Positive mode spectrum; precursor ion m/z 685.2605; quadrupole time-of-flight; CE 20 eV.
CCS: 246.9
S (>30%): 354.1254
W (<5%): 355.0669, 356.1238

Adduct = [2M+Na]+
Formula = C17H21N3O2S
